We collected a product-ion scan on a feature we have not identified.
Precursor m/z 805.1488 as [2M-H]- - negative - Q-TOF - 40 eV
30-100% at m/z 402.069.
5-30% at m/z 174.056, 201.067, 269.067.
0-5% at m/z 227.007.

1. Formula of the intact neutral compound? C17H17N5O3S2
2. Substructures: amide, methoxy, thioether, benzene ring
3. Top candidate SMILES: c1(OC)ccc(-n2ccc(=O)c(C(=O)Nc3nnc(SCCC)s3)n2)cc1
